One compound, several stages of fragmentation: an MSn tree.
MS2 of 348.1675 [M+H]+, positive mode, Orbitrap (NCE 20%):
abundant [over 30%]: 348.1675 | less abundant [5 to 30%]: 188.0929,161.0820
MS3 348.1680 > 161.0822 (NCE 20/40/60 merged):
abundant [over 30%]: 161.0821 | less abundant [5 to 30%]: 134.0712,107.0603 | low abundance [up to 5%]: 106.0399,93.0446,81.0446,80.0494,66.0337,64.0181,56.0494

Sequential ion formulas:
C17H18N9+ -(C9H9N5)-> C8H9N4+
formula: C17H17N9
smiles: c1cnn(-c2cc(N3CCN(c4nccn5nccc45)CC3)ncn2)c1
